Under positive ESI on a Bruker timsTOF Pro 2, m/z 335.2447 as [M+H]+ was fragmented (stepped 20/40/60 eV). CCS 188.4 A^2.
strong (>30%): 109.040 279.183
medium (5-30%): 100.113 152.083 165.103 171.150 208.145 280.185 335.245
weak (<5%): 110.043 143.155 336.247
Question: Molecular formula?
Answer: C18H30N4O2
Question: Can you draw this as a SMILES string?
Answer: Cc1nn(C(C)(C)C)cc1C(=O)N1CCN(CC(C)C)C(=O)C1C
